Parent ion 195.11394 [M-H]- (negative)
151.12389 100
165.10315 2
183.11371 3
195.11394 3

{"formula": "C10H16N2O2", "fragments": "151.12389 C9H15N2-", "smiles": "CC(C)(C)Cc1cn[nH]c1CC(=O)O", "instrument": "Orbitrap ID-X", "collision_energy": "20% (normalized)"}
